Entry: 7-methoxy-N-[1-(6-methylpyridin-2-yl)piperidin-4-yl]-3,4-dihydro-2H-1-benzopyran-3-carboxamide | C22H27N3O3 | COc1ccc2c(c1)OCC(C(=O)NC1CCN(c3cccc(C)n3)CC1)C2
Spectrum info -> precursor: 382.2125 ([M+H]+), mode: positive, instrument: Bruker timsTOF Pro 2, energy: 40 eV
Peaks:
92.0505 4; 121.0769 100; 135.0815 4; 135.0931 2; 137.0604 10; 138.0921 2; 147.0924 12; 163.0761 17; 173.1082 3; 175.1236 57; 192.1506 3; 246.1607 3; 382.2142 19
